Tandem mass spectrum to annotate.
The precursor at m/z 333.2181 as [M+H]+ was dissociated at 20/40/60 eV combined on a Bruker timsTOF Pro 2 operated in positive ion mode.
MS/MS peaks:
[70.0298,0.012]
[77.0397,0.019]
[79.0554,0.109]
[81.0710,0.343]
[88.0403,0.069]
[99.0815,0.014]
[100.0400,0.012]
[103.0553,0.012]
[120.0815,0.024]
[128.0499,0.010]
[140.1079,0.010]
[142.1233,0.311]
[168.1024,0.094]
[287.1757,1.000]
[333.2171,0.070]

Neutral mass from [M+H]+: 333.2181 - 1.0073 = 332.2108 Da.
My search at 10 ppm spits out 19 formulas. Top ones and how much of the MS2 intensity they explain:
C16H29FN2O4 -0.9 ppm, 98%
C19H28N2O3 +2.5 ppm, 100%
C13H29N6O2P +5.6 ppm, 99%
C12H25FN8O2 +7.1 ppm, 100%
Equal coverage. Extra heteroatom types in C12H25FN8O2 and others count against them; C19H28N2O3 stands (+2.5 ppm, RDBE 7).
So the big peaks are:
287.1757 C17H23N2O2+, loss of ethanol (C2H6O)
168.1024 C9H14NO2+, loss of C10H15NO
142.1233 C8H16NO+, loss of C11H13NO2
88.0403 C3H6NO2+, loss of C16H23NO
81.0710 C6H9+, loss of C13H20N2O3
79.0554 C6H7+, loss of C13H22N2O3
Interpreted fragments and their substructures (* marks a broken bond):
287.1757 *C(CNC(=O)N1CCOCC2(CCC2)C1)c1ccccc1
168.1024 *C(=O)N1CCOCC2(CCC2)C1
142.1233 *N1CCOCC2(CCC2)C1
81.0710 *CC1(C*)CCC1
Assigned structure c1(C(CNC(=O)N2CCOCC3(CCC3)C2)OCC)ccccc1; molecular formula C19H28N2O3.
A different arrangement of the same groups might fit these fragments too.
